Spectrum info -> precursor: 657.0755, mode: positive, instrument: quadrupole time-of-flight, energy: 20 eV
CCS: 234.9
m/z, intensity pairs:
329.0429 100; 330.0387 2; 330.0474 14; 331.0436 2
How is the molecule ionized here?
[2M+H]+
Based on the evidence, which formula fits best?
C13H13FN2O3S2
